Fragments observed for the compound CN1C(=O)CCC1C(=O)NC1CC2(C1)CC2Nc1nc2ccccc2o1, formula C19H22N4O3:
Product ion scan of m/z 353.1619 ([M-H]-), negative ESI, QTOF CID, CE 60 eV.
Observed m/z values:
Tall (30-100%): 132.034 [C7H4N2O-] | Medium (5-30%): 104.038 [C6H4N2-]	108.045 [C6H6NO-]	118.031 [C7H4NO-]	132.046 [C8H6NO-]	140.071 [C7H10NO2-] | Short (0-5%): 90.035 [C6H4N-]	107.038	141.068 [C6H9N2O2-]	159.056 [C9H7N2O-]
CCS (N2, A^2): 182.2
